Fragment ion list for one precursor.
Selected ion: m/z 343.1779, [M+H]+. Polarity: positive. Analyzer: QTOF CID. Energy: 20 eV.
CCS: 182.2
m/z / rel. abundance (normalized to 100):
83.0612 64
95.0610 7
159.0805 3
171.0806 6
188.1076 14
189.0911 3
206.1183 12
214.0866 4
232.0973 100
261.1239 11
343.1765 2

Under [M+H]+, neutral M equals 343.1779 - 1.0073 = 342.1706 Da.
Got 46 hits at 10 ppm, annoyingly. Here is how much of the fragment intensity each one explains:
C11H22N10OS +2.2 ppm, 100%
C10H24ClFN8O2 +3.3 ppm, 100%
C9H24FN8O3P +3.9 ppm, 100%
C18H22N4O3 +4.2 ppm, 100%
C12H23N8O2P +7.2 ppm, 100%
Equal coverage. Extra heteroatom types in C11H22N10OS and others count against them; C18H22N4O3 stands (+4.2 ppm, RDBE 10).
Fragment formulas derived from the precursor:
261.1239 C14H17N2O3+, loss of C4H6N2
232.0973 C13H14NO3+, loss of C5H9N3
206.1183 C12H16NO2+, loss of C6H7N3O
188.1076 C12H14NO+, loss of C6H9N3O2
83.0612 C4H7N2+, loss of C14H16N2O3
Assigned: 2-(1-{[(1-methyl-1H-pyrazol-4-yl)methyl]carbamoyl}piperidin-4-yl)benzoic acid / C18H22N4O3 / O=C(NCc1cnn(C)c1)N1CCC(c2ccccc2C(=O)O)CC1
